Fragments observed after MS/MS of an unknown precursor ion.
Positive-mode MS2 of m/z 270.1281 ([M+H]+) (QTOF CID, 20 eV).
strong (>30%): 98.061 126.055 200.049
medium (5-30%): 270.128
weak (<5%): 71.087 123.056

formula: C12H19N3O2S
smiles: CC(C)C(C)Sc1nnc(CN2CCCC2=O)o1
